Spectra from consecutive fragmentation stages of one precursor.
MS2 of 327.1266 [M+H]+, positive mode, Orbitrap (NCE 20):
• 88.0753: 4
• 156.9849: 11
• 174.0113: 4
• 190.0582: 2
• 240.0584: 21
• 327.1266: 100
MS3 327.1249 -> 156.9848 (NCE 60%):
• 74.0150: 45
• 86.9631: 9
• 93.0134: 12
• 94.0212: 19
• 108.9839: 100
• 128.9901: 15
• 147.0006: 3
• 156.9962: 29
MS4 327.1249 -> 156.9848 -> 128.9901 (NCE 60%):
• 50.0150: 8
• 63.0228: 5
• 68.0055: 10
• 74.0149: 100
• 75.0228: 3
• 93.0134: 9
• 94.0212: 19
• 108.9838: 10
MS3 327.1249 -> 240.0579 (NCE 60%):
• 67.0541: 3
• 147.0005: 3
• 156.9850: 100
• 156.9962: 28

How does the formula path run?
C16H21ClFN2O2+ -(C9H18N2O)-> C7H3ClFO+ -(CO)-> C6H3ClF+
Q: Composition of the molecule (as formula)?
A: C16H20ClFN2O2
Q: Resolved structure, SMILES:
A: c1cc(F)c(C(=O)NCC2(N3CCOCC3)CCC2)c(Cl)c1
